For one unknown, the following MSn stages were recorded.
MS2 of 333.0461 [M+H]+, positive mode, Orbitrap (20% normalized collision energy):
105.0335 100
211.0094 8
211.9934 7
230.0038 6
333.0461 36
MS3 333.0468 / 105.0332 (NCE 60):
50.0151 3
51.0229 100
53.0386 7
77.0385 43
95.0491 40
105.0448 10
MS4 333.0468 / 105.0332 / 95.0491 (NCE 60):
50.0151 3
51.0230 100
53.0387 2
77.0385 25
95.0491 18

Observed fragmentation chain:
C16H14ClN2O2S+, minus C9H9ClN2OS gives C7H5O+
Q: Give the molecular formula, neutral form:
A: C16H13ClN2O2S
Q: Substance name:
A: 1-benzoyl-3-(4-chlorophenyl)-4-hydroxy-2-imidazolidinethione
Q: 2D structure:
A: O=C(c1ccccc1)N1CC(O)N(c2ccc(Cl)cc2)C1=S
